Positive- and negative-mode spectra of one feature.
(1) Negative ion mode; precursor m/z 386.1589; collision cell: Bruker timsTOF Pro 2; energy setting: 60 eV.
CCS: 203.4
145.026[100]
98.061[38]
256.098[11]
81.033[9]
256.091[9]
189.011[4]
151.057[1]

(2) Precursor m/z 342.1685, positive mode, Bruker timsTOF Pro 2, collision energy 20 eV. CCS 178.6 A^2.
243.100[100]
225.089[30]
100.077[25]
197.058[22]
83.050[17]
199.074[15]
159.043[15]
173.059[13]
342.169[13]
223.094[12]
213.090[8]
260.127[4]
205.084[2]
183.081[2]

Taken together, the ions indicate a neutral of 341.1607 from 386.1589 as [M+HCOO]-, 341.1612 from 342.1685 as [M+H]+.
1. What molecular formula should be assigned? C18H22F3NO2
2. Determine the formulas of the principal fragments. from the [M+H]+ precursor, 243.100 C13H14F3O+, 225.089 C13H12F3+, 197.058 C11H8F3+, 100.077 C5H10NO+, 83.050 C5H7O+
3. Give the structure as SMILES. C1COCCC1C(NC(=O)C1CC1C)c1cccc(C(F)(F)F)c1
